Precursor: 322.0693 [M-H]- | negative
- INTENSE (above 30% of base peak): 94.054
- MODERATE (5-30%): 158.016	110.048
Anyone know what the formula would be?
C14H17N3O2S2
Assigned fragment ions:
158.016 C5H6N2O2S-; 94.054 C5H6N2-
Inferred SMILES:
c1ccc2c(c1)SCC(C)N2S(=O)(=O)c1c(C)n[nH]c1C
Instrument:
Bruker timsTOF Pro 2
Energy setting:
60 eV
Collision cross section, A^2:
167.4
